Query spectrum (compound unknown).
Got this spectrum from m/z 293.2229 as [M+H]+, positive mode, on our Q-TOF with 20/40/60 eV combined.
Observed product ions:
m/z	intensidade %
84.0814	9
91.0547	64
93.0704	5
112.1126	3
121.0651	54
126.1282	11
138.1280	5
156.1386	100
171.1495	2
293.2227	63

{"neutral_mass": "292.2151", "fragments": "156.1386 C9H18NO+; 138.1280 C9H16N+; 126.1282 C8H16N+; 121.0651 C8H9O+; 93.0704 C7H9+; 91.0547 C7H7+; 84.0814 C5H10N+", "diagnostic_ions": "91.0547 = benzyl/tropylium, 84.0814 = tetrahydropyridinium (piperidine type)", "formula": "C17H28N2O2", "groups": "alcohol; methoxy; secondary amine; tertiary amine; benzene ring; piperidine", "smiles": "COc1ccccc1CNC1CCN(CC(C)(C)O)CC1"}
